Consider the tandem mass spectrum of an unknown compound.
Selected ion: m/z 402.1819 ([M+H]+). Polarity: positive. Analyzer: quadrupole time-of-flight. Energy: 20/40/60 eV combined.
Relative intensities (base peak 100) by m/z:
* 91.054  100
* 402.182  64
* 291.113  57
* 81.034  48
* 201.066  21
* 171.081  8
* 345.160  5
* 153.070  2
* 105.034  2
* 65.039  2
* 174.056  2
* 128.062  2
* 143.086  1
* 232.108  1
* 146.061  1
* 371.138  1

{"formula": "C24H23N3O3", "smiles": "COc1ccc(-c2nn(Cc3ccccc3)cc2C(=O)N(C)Cc2ccco2)cc1"}
